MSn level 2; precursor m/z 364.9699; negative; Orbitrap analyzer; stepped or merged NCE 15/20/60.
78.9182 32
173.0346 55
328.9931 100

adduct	[M+Cl]-
formula	C15H11BrN2O2
fragments	328.9931 C15H10BrN2O2-
groups	amide, lactam, benzene ring, aryl bromide
smiles	O=C1Cc2cc(NC(=O)c3ccc(Br)cc3)ccc2N1
